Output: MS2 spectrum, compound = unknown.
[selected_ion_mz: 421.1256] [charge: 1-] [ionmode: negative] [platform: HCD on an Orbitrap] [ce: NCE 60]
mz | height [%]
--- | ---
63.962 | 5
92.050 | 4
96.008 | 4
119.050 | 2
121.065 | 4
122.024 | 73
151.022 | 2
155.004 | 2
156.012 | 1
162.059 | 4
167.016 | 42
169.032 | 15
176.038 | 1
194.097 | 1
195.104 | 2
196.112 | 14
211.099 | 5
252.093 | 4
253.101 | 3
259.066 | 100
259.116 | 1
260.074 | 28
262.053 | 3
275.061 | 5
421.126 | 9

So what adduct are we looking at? [M-H]-. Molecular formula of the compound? C20H26N2O4S2. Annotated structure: Cc1ccc(C)c(S(=O)(=O)Nc2ccc(S(=O)(=O)NC3CCCCC3)cc2)c1.
